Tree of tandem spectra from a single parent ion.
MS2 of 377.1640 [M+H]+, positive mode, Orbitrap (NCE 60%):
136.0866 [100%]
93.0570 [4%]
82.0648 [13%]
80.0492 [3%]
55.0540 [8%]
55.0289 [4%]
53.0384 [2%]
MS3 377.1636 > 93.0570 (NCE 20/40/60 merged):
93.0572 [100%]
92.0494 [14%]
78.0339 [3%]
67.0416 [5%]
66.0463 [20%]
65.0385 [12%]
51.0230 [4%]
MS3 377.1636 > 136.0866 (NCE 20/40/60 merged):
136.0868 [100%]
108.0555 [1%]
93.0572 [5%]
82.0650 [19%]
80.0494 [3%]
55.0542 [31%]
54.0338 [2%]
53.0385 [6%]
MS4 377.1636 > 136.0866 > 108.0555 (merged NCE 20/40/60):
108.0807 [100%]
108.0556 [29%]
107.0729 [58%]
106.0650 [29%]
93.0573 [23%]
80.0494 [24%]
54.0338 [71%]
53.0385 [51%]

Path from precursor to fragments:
C16H19F2N8O+ -(C9H9F2N5O)-> C7H10N3+ -(C2H4)-> C5H6N3+
Q: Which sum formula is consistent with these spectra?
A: C16H18F2N8O
Q: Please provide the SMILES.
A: O=C(Nc1cnn(Cc2nnc3n2CCCC3)c1)c1ccnn1CC(F)F
